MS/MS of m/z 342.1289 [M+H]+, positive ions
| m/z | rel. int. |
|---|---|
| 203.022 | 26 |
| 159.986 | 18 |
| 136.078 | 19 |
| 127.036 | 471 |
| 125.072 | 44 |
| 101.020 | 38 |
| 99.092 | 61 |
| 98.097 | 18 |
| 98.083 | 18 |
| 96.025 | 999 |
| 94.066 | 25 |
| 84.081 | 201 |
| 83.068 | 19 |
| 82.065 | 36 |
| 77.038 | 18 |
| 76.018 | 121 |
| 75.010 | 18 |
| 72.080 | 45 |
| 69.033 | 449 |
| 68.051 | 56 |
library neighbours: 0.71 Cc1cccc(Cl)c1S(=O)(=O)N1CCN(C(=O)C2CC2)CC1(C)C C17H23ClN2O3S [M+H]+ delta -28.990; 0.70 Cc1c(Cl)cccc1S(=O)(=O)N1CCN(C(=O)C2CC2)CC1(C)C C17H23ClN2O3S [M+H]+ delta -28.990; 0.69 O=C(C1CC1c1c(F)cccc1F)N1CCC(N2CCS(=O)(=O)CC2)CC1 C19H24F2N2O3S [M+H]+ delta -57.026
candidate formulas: C15H20FN3O3S (+2.0 ppm), C17H21ClFNO3 (+6.5 ppm), C15H23ClF3NS (+7.2 ppm); 66 CHNOPSFCl formulas within 10 ppm
formula: C15H20FN3O3S
fragments: 96.025 C5H3FN+, 84.081 C5H10N+, 69.033 C4H5O+
smiles: CC1(C)CN(C(=O)C2CC2)CCN1S(=O)(=O)c1cncc(F)c1
instrument: Bruker timsTOF Pro 2
collision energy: 60 eV
ccs: 174.2
